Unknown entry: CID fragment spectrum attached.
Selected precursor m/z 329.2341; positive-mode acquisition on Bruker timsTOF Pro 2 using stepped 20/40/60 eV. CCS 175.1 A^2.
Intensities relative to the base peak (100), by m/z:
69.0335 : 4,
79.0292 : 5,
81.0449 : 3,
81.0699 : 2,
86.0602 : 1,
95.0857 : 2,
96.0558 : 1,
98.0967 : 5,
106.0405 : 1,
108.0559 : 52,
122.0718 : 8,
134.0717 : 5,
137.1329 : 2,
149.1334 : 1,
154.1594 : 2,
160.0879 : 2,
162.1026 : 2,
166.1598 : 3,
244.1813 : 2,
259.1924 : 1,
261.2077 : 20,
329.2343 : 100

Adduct [M+H]+ -> M = 329.2341 - 1.0073 = 328.2268 Da
14 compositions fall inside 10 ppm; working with C19H28N4O (+1.6 ppm; RDBE 8).
Explained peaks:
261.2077 C15H25N4+, loss of C4H4O
122.0718 C6H8N3+, loss of C13H21NO
108.0559 C5H6N3+, loss of C14H23NO
98.0967 C6H12N+, loss of C13H17N3O
79.0292 C4H3N2+, loss of C15H26N2O
Give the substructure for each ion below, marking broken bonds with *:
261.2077 *N1CCCCCC1C1CCN(c2ncccn2)CC1
98.0967 *C1CCCCCN1*
79.0292 *c1ncccn1
Assigned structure C1CCCN(C(=O)C2CC2)C(C2CCN(c3ncccn3)CC2)C1; molecular formula C19H28N4O.
The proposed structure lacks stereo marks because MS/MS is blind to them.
